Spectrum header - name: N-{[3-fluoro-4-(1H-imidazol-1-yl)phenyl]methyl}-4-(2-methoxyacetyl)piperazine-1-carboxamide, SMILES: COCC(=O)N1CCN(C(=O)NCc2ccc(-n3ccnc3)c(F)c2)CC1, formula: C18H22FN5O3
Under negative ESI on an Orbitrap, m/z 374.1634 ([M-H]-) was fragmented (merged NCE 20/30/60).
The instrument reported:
tall, above 30% of base peak: 157.0980 [C7H13N2O2-] | medium, 5-30%: 41.9981 [CNO-]; 88.0399 [C3H6NO2-]; 216.0577 [C11H7FN3O-]; 374.1635 [C18H21FN5O3-] | short, below 5%: 159.0560 [C9H7N2O-]
